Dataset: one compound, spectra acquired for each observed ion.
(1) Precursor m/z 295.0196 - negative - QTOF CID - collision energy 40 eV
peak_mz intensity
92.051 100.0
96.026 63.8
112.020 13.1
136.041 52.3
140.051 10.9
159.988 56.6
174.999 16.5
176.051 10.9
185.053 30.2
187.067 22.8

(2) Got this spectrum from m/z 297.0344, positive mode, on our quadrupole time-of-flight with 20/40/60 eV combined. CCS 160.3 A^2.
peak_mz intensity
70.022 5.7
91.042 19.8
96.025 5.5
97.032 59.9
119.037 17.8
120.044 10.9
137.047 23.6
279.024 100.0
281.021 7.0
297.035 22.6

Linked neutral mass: 296.0269 from 295.0196 as [M-H]-, 296.0271 from 297.0344 as [M+H]+
{"formula": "C12H9FN2O4S", "fragments": "from the [M+H]+ precursor, 279.024 C12H8FN2O3S+, 137.047 C7H7NO2+, 120.044 C7H6NO+, 119.037 C7H5NO+, 91.042 C6H5N+", "smiles": "O=C(O)c1cccc(NS(=O)(=O)c2cncc(F)c2)c1"}
